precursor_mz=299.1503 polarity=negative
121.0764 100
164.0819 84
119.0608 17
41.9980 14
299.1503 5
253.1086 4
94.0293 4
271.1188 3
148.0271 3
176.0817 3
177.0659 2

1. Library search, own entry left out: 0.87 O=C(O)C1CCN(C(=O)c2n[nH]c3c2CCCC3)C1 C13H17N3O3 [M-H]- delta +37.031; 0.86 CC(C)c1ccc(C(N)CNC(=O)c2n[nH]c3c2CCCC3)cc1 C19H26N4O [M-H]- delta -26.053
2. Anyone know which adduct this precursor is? [M-H]-
3. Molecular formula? C16H20N4O2
4. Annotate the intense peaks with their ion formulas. 253.1086 C14H13N4O-; 164.0819 C8H10N3O-; 121.0764 C7H9N2-; 119.0608 C7H7N2-; 41.9980 CNO-
5. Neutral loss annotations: C2H6O (ethanol) to 253.1086
6. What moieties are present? amide, pyridine, pyrazole
7. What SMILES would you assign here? CCOc1ncccc1CNC(=O)c1n[nH]c2c1CCCC2
8. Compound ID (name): N-[(2-ETHOXYPYRIDIN-3-YL)METHYL]-4,5,6,7-TETRAHYDRO-1H-INDAZOLE-3-CARBOXAMIDE
9. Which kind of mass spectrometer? Orbitrap ID-X
10. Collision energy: NCE 45%
